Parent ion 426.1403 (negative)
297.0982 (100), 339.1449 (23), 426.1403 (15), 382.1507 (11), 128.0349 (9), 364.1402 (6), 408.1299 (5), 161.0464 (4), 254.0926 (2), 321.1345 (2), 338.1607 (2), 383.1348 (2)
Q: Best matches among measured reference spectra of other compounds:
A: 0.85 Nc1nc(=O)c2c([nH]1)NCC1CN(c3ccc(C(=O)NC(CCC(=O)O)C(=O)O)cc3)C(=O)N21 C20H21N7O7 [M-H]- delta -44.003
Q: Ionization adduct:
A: [M-H]-
Q: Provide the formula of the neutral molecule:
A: C20H21N5O6
Q: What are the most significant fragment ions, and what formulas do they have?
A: 408.1299 C20H18N5O5-; 382.1507 C19H20N5O4-; 364.1402 C19H18N5O3-; 339.1449 C18H19N4O3-; 128.0349 C5H6NO3-
Q: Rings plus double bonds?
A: 13
Q: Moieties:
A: carboxylic acid; amide; benzene ring; pyrimidine
Q: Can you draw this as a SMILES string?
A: C(=O)(O)C(CCC(=O)O)NC(=O)c1ccc(CCc2c[nH]c3[nH]c(N)nc(=O)c23)cc1
Q: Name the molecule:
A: (2S)-2-[[4-[2-(4-hydroxy-2-imino-1,7-dihydropyrrolo[2,3-d]pyrimidin-5-yl)ethyl]benzoyl]amino]pentanedioic acid
Q: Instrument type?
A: Orbitrap ID-X
Q: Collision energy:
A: NCE 30%
